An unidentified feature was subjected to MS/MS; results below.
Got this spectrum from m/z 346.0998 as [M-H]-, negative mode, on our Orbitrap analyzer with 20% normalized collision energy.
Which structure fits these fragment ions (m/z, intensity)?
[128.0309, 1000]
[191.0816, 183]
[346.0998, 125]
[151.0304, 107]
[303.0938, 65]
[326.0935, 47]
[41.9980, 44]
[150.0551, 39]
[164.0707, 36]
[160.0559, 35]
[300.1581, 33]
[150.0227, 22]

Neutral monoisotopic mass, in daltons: 347.1081
Parent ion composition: C17H14F2N3O3-
Top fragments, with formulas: 326.0935 C17H13FN3O3-; 191.0816 C10H11N2O2-; 128.0309 C6H4F2N-
Annotate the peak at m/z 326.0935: C17H13FN3O3-
Detected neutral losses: FH (hydrogen fluoride) to 326.0935
Substructure-indicative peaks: 41.9980 = cyanate
Elemental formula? C17H15F2N3O3
Q: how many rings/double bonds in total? 11
Detected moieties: urea, benzene ring, furan, aryl fluoride
Putative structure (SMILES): Cc1noc(C)c1-c1ccc(CNC(=O)Nc2c(F)cccc2F)o1
